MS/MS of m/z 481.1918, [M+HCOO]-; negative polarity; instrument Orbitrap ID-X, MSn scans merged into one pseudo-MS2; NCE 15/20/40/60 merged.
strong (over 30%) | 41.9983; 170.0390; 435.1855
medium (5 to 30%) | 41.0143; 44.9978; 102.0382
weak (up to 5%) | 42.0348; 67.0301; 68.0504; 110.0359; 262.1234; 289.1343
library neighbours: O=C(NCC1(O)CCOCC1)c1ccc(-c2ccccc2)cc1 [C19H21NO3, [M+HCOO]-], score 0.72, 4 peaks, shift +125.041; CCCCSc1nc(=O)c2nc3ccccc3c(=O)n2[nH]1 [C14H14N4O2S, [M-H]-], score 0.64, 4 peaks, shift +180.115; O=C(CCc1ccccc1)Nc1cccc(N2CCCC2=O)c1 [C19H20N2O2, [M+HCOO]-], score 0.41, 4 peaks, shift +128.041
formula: C24H28N4O2S
smiles: C(C)(C)c1ccc(C(=O)NC(Cc2ccccc2)c2nnc(N3CCSCC3)o2)cc1
